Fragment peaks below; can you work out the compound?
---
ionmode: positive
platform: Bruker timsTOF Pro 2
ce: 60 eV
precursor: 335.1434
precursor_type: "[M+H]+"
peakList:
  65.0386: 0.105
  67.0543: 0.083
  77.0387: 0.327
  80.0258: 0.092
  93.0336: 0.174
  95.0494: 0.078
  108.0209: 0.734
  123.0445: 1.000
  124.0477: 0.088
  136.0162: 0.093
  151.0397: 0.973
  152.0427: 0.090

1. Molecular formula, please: C17H22N2O3S
2. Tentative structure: O(CC(C)C)c1ccc(C(=O)NCc2nc(C)cs2)cc1OC
3. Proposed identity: 3-methoxy-N-[(4-methyl-1,3-thiazol-2-yl)methyl]-4-(2-methylpropoxy)benzamide
